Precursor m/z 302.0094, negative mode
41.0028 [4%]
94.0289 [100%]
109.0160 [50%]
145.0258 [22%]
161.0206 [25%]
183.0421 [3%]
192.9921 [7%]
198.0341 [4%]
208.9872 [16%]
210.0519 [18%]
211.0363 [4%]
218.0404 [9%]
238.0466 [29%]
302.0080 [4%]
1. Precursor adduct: [M-H]-
2. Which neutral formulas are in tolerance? C15H7F2NO2S (+0.4 ppm), C9H9N3O7S (+1.8 ppm), C12H8F3NO3S (-3.4 ppm), C14H6FNO6 (-4.1 ppm); 33 CHNOPSFCl formulas within 5 ppm
3. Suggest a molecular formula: C12H8F3NO3S
4. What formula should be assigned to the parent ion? C12H7F3NO3S-
5. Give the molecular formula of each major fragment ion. 145.0258 C7H4F3-, 94.0289 C5H4NO-
6. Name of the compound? 6-{[3-(trifluoromethyl)phenyl]sulfonyl}-3-pyridinol
7. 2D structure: O=S(=O)(c1cccc(C(F)(F)F)c1)c1ccc(O)cn1
8. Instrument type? Orbitrap ID-X
9. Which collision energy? NCE 45
